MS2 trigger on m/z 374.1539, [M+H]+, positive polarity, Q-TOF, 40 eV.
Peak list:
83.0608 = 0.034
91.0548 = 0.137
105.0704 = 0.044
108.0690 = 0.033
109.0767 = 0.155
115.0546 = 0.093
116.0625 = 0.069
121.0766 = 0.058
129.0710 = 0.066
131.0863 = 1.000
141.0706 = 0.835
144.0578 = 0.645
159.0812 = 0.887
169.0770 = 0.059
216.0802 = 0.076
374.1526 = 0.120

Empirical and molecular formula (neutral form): C19H23N3O3S. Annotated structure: Cc1ccccc1C1CC1C(=O)N1CCS(=O)(=O)CC1c1cnn(C)c1.
